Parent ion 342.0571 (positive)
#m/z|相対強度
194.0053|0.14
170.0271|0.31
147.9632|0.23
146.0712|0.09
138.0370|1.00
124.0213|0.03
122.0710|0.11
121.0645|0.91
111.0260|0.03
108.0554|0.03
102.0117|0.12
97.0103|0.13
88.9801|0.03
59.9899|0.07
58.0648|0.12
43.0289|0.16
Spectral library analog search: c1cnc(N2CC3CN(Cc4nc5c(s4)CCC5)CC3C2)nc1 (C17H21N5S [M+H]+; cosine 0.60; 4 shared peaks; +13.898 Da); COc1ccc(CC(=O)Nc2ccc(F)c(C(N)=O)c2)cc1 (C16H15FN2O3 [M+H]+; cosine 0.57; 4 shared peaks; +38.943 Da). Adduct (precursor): [M+H]+. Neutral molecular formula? C13H15N3O4S2. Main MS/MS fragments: 194.0053 C4H8N3O2S2+; 147.9632 C2H2N3OS2+; 121.0645 C8H9O+; 102.0117 C2H4N3S+. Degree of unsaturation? 8. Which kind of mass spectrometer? Orbitrap ID-X. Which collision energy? 60% (normalized).
